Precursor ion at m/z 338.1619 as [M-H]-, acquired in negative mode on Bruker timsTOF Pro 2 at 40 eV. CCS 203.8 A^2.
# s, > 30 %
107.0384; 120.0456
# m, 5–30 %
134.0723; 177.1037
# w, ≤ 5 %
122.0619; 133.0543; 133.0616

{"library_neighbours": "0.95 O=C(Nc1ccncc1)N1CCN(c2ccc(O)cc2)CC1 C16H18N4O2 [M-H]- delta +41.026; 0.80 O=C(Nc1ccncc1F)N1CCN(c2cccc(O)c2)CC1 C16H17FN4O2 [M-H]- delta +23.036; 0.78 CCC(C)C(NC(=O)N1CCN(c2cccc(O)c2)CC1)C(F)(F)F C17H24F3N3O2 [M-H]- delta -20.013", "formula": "C18H21N5O2", "fragments": "177.1037 C10H13N2O-, 134.0723 C7H8N3-, 120.0456 C7H6NO-", "smiles": "O=C(Nc1cnc(C2CC2)nc1)N1CCN(c2ccc(O)cc2)CC1"}
